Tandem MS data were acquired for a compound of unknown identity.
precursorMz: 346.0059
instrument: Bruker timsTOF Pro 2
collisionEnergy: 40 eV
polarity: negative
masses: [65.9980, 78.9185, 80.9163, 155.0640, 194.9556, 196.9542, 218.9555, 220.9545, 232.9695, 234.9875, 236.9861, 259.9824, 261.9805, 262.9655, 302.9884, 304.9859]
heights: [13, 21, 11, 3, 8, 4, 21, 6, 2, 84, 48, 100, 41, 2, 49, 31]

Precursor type [M-H]-; M(neutral) = 346.0059 + 1.0073 = 347.0132 Da.
The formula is C12H10BrN7O (+0.5 ppm, RDBE 11).
Fragment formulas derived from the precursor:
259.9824 C11H7BrN3-, loss of CH2N4O
234.9875 C10H8BrN2-, loss of C2HN5O
218.9555 C9H4BrN2-, loss of C3H5N5O
78.9185 Br-, loss of C12H9N7O; bromide
Likely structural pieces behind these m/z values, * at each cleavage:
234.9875 *c1cnn(-c2cccc(Br)c2)c1C
218.9555 *c1cnn(-c2cccc(Br)c2)c1*
Formula C12H10BrN7O - structure Cc1c(C(=O)Nc2nnn[nH]2)cnn1-c1cccc(Br)c1.
